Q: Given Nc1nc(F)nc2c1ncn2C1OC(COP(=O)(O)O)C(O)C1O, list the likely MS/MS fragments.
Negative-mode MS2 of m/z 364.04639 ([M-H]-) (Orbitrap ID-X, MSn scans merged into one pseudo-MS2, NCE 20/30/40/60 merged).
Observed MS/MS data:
High (above 30% of base peak): m/z 364.04468 [C10H12FN5O7P-], 152.03767 [C5H3FN5-], 96.96936 [H2O4P-], 78.95880 [O3P-]
Mid (5-30%): m/z 211.00076, 132.03141 [C5H2N5-], 66.00958
Low (below 5%): m/z 150.97993, 62.96393 [O2P-]
